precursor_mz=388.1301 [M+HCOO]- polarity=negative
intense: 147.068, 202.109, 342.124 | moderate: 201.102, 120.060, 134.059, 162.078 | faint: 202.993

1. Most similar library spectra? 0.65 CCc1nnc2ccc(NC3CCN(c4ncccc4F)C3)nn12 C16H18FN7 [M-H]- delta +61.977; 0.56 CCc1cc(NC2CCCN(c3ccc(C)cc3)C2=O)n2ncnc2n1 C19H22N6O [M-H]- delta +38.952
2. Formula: C16H18ClN7
3. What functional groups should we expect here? pyridine, pyrrolidine, aryl chloride
4. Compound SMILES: CCc1nnc2ccc(NC3CCN(c4ncccc4Cl)C3)nn12
5. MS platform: Bruker timsTOF Pro 2
6. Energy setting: 40 eV
7. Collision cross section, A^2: 274.5
